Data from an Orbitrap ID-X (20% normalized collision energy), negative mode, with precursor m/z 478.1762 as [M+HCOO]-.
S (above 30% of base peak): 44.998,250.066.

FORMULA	C20H27N5O4S
SMILES	NC(=O)C1CCN(C(=O)CCn2cnc3cc(S(=O)(=O)N4CCCC4)ccc32)CC1
NAME	1-{3-[5-(PYRROLIDINE-1-SULFONYL)-1H-1,3-BENZODIAZOL-1-YL]PROPANOYL}PIPERIDINE-4-CARBOXAMIDE
